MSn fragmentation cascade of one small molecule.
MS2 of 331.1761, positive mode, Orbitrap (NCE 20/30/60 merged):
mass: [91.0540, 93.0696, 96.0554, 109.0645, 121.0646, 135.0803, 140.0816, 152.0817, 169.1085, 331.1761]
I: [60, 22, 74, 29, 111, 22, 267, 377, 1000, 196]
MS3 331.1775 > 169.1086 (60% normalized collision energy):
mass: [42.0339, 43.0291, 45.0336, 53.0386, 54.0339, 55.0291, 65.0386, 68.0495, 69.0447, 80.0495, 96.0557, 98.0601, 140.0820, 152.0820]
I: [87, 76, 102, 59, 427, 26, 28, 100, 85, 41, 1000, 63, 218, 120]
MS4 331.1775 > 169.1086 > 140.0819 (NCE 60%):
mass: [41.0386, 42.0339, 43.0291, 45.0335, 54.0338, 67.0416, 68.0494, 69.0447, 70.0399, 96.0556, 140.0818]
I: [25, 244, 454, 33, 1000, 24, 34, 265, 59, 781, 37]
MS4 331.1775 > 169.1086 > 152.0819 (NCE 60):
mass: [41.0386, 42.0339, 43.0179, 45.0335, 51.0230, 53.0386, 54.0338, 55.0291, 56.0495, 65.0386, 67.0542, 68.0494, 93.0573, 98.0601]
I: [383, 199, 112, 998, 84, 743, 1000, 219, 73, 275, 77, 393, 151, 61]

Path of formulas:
C17H23N4O3+ -(C10H10O2)-> C7H13N4O+ -(CH3N)-> C6H10N3O+
C17H23N4O3+ -(C10H10O2)-> C7H13N4O+ -(H3N)-> C7H10N3O+
Which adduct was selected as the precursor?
[M+H]+
Proposed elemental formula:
C17H22N4O3
Structure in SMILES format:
COc1ccccc1CCC(=O)NCc1nnc2n1CCOCC2
